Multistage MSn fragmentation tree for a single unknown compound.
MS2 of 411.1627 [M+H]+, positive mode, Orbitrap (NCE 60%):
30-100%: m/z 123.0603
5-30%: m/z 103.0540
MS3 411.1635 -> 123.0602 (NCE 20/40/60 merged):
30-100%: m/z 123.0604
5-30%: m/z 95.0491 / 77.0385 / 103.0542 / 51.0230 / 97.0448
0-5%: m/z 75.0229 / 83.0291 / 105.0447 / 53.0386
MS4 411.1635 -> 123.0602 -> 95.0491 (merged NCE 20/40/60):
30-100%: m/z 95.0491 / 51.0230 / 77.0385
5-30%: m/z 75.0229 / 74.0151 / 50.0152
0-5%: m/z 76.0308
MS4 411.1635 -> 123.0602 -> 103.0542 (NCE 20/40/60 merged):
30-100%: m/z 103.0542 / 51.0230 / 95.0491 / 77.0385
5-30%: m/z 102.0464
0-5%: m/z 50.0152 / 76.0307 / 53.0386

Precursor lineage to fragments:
C22H21F2N4O2+ -(C14H13FN4O2)-> C8H8F+ -(FH)-> C8H7+
What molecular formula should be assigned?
C22H20F2N4O2
Compound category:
Diazines / Pyrimidines and pyrimidine derivatives
Enter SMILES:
Cc1cc(CNC(=O)c2cc(C(=O)NCc3ccc(F)c(C)c3)ncn2)ccc1F
